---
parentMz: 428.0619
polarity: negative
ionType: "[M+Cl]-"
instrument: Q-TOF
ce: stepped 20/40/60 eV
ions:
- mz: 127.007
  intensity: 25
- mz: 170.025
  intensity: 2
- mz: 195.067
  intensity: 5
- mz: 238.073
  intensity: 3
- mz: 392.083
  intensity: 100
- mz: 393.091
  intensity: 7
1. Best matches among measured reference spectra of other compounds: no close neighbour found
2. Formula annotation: C18H20ClN3O3S
3. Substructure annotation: carboxylic acid, amide, pyridine, piperidine, thiophene, aryl chloride
4. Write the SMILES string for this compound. C(C(=O)O)C(NC(=O)C1CCN(c2ccc(Cl)cn2)CC1)c1cccs1
